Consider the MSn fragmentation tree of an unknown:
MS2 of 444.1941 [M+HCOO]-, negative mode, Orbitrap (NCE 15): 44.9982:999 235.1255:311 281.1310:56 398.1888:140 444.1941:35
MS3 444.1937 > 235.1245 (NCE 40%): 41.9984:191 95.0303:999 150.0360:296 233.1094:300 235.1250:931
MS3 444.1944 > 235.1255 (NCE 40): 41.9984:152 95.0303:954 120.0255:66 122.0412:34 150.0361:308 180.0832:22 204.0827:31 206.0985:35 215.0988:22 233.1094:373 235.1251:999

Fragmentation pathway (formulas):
C23H27FN3O5- -(C10H11NO4)-> C13H16FN2O-
- What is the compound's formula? C22H26FN3O3
- Structure, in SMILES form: COc1cccc(CNC(=O)N2CCC(C(=O)NCc3ccc(F)cc3)CC2)c1
